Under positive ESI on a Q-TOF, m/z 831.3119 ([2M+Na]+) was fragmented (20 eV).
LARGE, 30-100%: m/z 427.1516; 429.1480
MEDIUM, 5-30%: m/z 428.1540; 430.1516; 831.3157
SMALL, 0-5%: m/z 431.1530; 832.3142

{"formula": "C20H25ClN4O3", "precursor_ion": "C40H50Cl2N8NaO6+"}
